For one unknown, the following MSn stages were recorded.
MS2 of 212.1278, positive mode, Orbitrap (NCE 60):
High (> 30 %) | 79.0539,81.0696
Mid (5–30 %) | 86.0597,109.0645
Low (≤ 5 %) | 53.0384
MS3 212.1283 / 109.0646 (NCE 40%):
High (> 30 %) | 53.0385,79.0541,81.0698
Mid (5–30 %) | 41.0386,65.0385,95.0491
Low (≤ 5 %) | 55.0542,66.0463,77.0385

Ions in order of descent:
C11H18NO3+, minus C4H9NO2 gives C7H9O+
1. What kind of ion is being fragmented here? [M+H]+
2. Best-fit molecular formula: C11H17NO3
3. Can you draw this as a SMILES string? O=C(O)C1CCCCC1N1CCCC1=O
